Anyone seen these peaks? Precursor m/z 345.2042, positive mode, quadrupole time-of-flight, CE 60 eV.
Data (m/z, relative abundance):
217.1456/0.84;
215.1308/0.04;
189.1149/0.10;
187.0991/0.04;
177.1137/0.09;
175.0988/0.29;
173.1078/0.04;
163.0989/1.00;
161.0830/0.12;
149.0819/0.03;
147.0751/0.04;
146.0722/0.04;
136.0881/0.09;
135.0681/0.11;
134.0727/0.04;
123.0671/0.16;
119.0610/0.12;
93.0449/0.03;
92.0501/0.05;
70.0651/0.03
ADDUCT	[M+H]+
NEUTRAL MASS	344.1961
PRECURSOR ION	C17H25N6O2+
FRAGMENTS	217.1456 C12H17N4+, 175.0988 C9H11N4+, 163.0989 C8H11N4+, 161.0830 C8H9N4+, 123.0671 C5H7N4+
FORMULA	C17H24N6O2
RDBE	9
GROUPS	alcohol; aniline nitrogen; pyrrolidine; pyrazole; pyrimidine
NAME	(3R,4R)-1-{6-[(cyclopropylmethyl)amino]pyrimidin-4-yl}-4-[(1-ethyl-1H-pyrazol-4-yl)oxy]pyrrolidin-3-ol
SMILES	c1nc(NCC2CC2)cc(N2CC(O)C(Oc3cnn(CC)c3)C2)n1
